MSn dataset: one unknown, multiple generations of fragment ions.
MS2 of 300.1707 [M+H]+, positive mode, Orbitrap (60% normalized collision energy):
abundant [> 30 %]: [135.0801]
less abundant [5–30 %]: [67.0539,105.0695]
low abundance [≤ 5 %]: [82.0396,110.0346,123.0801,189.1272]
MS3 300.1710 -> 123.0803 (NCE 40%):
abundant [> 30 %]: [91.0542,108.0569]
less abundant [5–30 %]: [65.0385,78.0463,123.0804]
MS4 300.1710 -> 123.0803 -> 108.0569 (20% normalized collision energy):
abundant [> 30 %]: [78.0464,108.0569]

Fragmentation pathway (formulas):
C17H22N3O2+ -(C9H11N3O)-> C8H11O+ -(CH3)-> C7H8O+
formula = C17H21N3O2
smiles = COc1cc(C2(C(=O)Nc3cn[nH]c3)CCCC2)ccc1C
